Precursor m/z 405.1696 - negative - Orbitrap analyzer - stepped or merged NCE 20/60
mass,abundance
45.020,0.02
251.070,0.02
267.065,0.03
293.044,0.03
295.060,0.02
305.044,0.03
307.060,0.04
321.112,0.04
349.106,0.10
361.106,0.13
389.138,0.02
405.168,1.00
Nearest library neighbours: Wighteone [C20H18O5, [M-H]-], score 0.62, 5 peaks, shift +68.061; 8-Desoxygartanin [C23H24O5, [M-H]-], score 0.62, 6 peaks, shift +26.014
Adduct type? [M-H]-
Formulas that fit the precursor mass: C26H27FOS (+0.5 ppm), C15H32F2N2O4S2 (-0.7 ppm), C12H29Cl2FN8O2 (-1.4 ppm), C25H26O5 (-2.8 ppm), C21H22F4N4 (-2.9 ppm); 69 CHNOPSFCl formulas within 5 ppm
Neutral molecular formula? C25H26O5
Label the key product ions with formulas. 349.106 C21H17O5-, 321.112 C20H17O4-
So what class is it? Phenylpropanoids and polyketides > Isoflavonoids > Isoflav-2-enes
Which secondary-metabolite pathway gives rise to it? Shikimates and Phenylpropanoids / Isoflavonoids / Isoflavones
Resolved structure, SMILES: C(Cc1c(O)cc(O)c2c(=O)c(-c3ccc(O)c(CC=C(C)C)c3)coc12)=C(C)C
Annotated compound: isolupalbigenin
Where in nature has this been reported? Lupinus luteus, Ulex parviflorus, among others
